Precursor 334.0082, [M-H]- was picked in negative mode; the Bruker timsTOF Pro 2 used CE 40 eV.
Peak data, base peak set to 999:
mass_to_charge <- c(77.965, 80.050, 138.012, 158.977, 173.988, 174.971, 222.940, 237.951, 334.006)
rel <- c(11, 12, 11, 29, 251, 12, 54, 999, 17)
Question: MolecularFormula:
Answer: C13H15Cl2NO3S
Question: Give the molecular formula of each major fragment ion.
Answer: 237.951 C7H6Cl2NO2S-; 222.940 C7H5Cl2O2S-
Question: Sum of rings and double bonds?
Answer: 6
Question: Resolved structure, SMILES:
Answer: Cc1c(Cl)cc(S(=O)(=O)NC2C=CC(CO)C2)cc1Cl
